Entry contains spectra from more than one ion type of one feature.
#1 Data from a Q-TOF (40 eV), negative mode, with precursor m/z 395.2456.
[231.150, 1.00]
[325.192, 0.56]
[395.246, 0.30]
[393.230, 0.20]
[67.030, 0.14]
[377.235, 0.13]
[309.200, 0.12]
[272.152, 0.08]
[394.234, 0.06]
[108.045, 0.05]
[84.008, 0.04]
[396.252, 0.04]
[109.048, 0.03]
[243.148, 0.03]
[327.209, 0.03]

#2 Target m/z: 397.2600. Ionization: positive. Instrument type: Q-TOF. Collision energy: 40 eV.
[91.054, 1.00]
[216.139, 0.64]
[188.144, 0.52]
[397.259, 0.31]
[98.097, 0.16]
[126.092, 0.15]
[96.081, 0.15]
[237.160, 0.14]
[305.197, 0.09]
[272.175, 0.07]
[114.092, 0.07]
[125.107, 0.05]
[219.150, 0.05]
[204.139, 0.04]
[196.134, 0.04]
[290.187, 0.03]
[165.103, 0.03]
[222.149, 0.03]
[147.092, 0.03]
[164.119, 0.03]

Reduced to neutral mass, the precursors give 396.2529 from 395.2456 as [M-H]-, 396.2527 from 397.2600 as [M+H]+.
Formula: C23H32N4O2
Fragments: from the [M+H]+ precursor, 216.139 C14H18NO+, 188.144 C13H18N+, 126.092 C7H12NO+, 98.097 C6H12N+, 91.054 C7H7+
Smiles: CC1(C(=O)NC2CC(Cn3cccn3)CC2O)CCN(Cc2ccccc2)CC1
